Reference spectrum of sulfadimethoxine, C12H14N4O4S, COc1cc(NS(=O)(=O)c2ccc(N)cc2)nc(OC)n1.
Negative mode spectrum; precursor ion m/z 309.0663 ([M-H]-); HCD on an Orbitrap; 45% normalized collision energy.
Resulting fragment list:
65.014 17
66.009 100
122.036 15
154.062 18
174.067 12
195.024 11
215.056 14
229.072 14
309.066 23
